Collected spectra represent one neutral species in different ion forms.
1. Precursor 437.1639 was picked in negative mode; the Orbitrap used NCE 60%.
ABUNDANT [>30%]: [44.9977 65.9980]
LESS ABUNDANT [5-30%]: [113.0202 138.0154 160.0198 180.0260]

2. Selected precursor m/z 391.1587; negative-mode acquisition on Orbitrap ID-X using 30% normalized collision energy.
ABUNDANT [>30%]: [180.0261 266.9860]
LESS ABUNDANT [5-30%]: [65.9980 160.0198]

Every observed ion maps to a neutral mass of 392.1657 from 437.1639 as [M+HCOO]-; 392.1660 from 391.1587 as [M-H]-.
- Molecular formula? C19H22F2N4O3
- Exercise: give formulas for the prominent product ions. from the [M+HCOO]- precursor, 65.9980 C3NO-
- Predicted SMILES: CC(C)C(=O)N1CCN(C(=O)NCc2cc(-c3ccc(F)cc3F)on2)CC1
